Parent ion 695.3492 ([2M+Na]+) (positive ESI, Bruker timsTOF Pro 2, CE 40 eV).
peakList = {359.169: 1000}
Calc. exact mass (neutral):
336.1798
Top-ranked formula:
C16H24N4O4
Double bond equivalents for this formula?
7
